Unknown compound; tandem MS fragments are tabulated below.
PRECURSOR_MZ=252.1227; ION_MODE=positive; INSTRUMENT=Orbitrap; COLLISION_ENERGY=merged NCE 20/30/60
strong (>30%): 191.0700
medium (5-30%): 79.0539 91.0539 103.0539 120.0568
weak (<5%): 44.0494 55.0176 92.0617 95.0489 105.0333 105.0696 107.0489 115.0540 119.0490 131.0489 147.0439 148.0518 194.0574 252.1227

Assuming [M+H]+, subtracting the adduct gives 252.1227 - 1.0073 = 251.1154 Da for the neutral.
At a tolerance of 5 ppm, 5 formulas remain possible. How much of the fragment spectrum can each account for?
C11H19F2NOS -0.5 ppm, 68%
C13H17NO4 -1.3 ppm, 100%
C8H18ClN5O2 +2.1 ppm, 63%
C7H18N5O3P +2.8 ppm, 84%
Selected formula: C13H17NO4 (error -1.3 ppm, RDBE 6).
The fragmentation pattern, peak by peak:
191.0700 C11H11O3+, loss of C2H7NO
148.0518 C9H8O2+, loss of C4H10NO2
120.0568 C8H8O+, loss of C5H10NO3
115.0540 C9H7+, loss of C4H11NO4
105.0696 C8H9+, loss of C5H9NO4
103.0539 C8H7+, loss of C5H11NO4
95.0489 C6H7O+, loss of C7H11NO3
91.0539 C7H7+, loss of C6H11NO4; benzyl/tropylium
79.0539 C6H7+, loss of C7H11NO4
The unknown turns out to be Alibendol; its formula is C13H17NO4 and its SMILES is c1(OC)cc(CC=C)cc(C(=O)NCCO)c1O.
Classification: Benzoic acids and derivatives
